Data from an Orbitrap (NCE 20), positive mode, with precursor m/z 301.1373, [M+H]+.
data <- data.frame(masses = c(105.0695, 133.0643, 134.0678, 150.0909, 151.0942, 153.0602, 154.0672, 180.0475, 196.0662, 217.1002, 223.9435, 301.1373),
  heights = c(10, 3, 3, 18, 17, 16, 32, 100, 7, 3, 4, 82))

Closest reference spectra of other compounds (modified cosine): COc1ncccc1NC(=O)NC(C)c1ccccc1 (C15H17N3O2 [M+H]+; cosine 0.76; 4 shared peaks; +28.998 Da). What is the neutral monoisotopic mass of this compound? 300.1296. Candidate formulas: C11H19F3N2O4 (+1.1 ppm), C17H20N2OS (+1.3 ppm), C7H18F2N8OS (+2.6 ppm), C7H21FN8S2 (-4.8 ppm), C14H18F2N2O3 (+4.9 ppm); 19 CHNOPSFCl formulas within 5 ppm. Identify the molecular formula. C17H20N2OS. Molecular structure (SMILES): Cc1ccc(CNC(=O)c2cc3c(s2)N(C)CCC3)cc1. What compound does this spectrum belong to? 7-METHYL-N-[(4-METHYLPHENYL)METHYL]-4H,5H,6H,7H-THIENO[2,3-B]PYRIDINE-2-CARBOXAMIDE.
